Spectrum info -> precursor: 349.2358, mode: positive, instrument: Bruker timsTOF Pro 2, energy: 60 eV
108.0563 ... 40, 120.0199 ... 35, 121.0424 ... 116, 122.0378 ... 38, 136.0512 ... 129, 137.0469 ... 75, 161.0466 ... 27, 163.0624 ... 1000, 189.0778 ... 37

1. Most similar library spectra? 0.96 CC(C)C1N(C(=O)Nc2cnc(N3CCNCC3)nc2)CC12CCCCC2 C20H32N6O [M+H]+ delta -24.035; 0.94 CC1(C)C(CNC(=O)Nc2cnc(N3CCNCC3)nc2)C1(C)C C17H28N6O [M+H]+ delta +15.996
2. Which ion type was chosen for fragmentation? [M+H]+
3. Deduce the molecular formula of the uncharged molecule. C17H28N6O2
4. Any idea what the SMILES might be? O=C(Nc1cnc(N2CCNCC2)nc1)N1CCCC(CCO)CC1
